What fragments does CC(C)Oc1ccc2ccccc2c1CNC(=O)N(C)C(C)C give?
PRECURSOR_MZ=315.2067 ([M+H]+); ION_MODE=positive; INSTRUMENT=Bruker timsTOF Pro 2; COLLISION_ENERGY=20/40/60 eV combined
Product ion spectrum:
peak 100.076 I=539
peak 127.055 I=99
peak 128.062 I=261
peak 129.070 I=522
peak 129.103 I=86
peak 157.066 I=999
peak 199.113 I=305
CCS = 177.5
